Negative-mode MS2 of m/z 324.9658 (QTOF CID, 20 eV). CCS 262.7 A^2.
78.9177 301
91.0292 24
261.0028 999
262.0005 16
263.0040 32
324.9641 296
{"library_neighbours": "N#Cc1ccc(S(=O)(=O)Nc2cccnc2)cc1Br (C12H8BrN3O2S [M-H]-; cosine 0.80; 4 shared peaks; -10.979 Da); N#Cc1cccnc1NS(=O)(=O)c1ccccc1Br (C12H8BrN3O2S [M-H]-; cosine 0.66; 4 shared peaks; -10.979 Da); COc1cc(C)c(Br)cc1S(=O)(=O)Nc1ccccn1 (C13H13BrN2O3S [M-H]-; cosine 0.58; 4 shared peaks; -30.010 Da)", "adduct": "[M-H]-", "formula": "C12H11BrN2O2S", "fragments": "78.9177 Br-", "groups": "sulfonamide, benzene ring, pyridine, aryl bromide", "smiles": "Cc1cccc(S(=O)(=O)Nc2ccccn2)c1Br"}
